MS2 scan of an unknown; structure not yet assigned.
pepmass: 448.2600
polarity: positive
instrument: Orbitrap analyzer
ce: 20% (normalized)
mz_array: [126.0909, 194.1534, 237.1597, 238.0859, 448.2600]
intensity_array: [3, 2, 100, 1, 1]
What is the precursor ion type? [M+H]+
If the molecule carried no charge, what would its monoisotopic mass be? 447.2522
What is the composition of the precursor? C27H34N3O3+
Annotate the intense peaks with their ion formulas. 237.1597 C13H21N2O2+
Ion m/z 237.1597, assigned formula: C13H21N2O2+
The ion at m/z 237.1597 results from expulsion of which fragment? C14H13NO
So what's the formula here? C27H33N3O3
Rings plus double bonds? 13
functional_groups: amide; urea; benzene ring; piperidine
Structural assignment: CC1CCN(C(=O)C2CCN(C(=O)Nc3cccc(-c4ccc5c(c4)CCO5)c3)CC2)CC1
